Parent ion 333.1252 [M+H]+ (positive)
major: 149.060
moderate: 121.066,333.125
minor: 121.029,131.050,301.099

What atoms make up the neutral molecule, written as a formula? C17H17FN2O4
Annotation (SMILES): CCOc1ccccc1C(=O)Nc1ccc(F)c(NC(=O)OC)c1
Instrument: Bruker timsTOF Pro 2
Which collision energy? 20 eV
CCS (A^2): 177.3
